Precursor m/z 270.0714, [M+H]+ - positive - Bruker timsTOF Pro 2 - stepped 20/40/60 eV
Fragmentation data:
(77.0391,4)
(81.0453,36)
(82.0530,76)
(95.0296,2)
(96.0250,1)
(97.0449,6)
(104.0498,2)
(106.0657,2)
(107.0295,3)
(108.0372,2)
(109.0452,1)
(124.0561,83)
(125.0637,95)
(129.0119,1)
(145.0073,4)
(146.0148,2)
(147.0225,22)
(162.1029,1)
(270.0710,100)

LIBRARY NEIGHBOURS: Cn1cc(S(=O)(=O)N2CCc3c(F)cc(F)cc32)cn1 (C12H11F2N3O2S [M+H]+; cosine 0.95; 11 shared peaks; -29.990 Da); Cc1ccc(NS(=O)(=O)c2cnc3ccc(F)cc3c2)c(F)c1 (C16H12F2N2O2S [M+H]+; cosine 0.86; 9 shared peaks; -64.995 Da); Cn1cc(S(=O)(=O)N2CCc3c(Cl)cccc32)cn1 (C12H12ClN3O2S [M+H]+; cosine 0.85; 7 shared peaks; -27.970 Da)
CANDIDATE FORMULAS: C11H12FN3O2S (+2.6 ppm), C8H11ClF3N5 (-5.1 ppm), C6H13ClFN7S (+5.8 ppm), C7H12FN3O7 (-6.7 ppm); 28 CHNOPSFCl formulas within 10 ppm
FORMULA: C11H12FN3O2S
FRAGMENTS: 147.0225 C4H7N2O2S+, 145.0073 C4H5N2O2S+, 124.0561 C7H7FN+, 97.0449 C6H6F+, 82.0530 C4H6N2+, 81.0453 C4H5N2+, 77.0391 C6H5+
DIAGNOSTIC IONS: 77.0391 = phenyl
SMILES: Cc1cc(F)ccc1NS(=O)(=O)c1cnn(C)c1
